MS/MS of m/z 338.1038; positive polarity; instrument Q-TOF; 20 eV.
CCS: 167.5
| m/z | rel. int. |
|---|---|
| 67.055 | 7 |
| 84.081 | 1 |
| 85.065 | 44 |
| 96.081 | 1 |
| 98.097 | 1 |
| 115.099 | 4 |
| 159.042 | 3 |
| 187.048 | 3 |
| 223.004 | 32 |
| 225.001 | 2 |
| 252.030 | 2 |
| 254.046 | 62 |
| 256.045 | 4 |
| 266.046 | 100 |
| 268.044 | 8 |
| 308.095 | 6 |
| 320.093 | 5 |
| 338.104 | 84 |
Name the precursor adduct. [M+H]+
What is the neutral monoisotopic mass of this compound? 337.0959
Give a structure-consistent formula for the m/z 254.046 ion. C9H11F3NO2S+
Which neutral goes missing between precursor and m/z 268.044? C2H8F2
Chemical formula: C14H18F3NO3S
Report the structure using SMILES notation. CN(CC1CCOC1)S(=O)(=O)c1ccc(CC(F)(F)F)cc1
